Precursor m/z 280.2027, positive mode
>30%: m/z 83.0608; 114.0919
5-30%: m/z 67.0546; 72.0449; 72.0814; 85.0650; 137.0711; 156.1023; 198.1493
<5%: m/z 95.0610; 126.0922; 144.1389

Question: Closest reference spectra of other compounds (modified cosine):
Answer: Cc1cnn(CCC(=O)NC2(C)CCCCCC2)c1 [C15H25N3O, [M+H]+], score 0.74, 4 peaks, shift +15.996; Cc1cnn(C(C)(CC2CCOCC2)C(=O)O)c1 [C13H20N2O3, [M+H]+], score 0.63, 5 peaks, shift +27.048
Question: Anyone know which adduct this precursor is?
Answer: [M+H]+
Question: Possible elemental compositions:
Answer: C12H26FN3O3 (-1.4 ppm), C15H25N3O2 (+2.7 ppm), C10H26ClN7 (+5.7 ppm), C8H22FN9O (+8.2 ppm); 8 CHNOPSFCl formulas within 10 ppm
Question: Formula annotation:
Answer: C15H25N3O2
Question: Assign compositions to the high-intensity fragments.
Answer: 198.1493 C11H20NO2+, 156.1023 C8H14NO2+, 137.0711 C7H9N2O+, 114.0919 C6H12NO+, 85.0650 C5H9O+, 83.0608 C4H7N2+, 72.0814 C4H10N+, 67.0546 C5H7+
Question: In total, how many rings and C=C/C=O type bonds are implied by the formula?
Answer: 5
Question: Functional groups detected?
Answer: amide; pyrazole
Question: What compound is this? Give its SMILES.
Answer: O1CCC(N(C(=O)CCn2cc(C)cn2)C(C)C)CC1
Question: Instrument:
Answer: Bruker timsTOF Pro 2
Question: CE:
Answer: 40 eV
Question: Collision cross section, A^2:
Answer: 170.7
